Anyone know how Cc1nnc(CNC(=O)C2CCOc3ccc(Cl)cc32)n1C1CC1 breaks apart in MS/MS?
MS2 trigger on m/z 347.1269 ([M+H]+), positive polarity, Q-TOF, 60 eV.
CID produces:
#m/z (Th)	int	ion
84.057	147	C3H6N3+
103.055	999	C8H7+
124.087	279	C6H10N3+
131.050	294	C9H7O+
132.058	559
136.087	403	C7H10N3+
139.031	883	C8H8Cl+
167.026	214	C9H8ClO+
Collision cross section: 179.3
